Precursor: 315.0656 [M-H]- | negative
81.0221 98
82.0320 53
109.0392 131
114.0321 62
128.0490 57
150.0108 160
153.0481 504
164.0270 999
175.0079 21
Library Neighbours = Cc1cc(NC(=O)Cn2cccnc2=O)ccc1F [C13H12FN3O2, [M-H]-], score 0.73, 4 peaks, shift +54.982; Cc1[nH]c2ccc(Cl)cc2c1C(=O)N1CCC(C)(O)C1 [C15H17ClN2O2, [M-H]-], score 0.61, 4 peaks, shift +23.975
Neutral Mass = 316.0727
Candidate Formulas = C15H13ClN4O2 (+0.5 ppm), C11H18ClFO7 (+1.2 ppm), C13H18ClN2O3P (-4.7 ppm), C11H21ClO6S (-5.9 ppm), C10H10F6N4O (-9.5 ppm); 75 CHNOPSFCl formulas within 10 ppm
Formula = C15H13ClN4O2
Fragments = 109.0392 C5H5N2O-
Smiles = Cc1cc(C(=O)Nc2cnn(-c3cccc(Cl)c3)c2C)on1
Instrument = Bruker timsTOF Pro 2
Collision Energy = 60 eV
Ccs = 178.9
